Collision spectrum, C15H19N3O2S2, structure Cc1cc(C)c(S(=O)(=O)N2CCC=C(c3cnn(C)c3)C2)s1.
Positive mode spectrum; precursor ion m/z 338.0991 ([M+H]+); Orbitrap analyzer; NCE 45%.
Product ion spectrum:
tall (30-100%): 127.0207, 135.0912 [C8H11N2+]. medium (5-30%): 95.0600, 99.0258 [C5H7S+], 111.0258 [C6H7S+], 148.0864 [C8H10N3+], 162.1021 [C9H12N3+], 174.9878 [C6H7O2S2+]. short (0-5%): 58.9947, 67.0539 [C5H7+], 83.0599 [C4H7N2+], 94.0647, 95.0487, 108.0804, 133.0756 [C8H9N2+], 134.0708 [C7H8N3+].
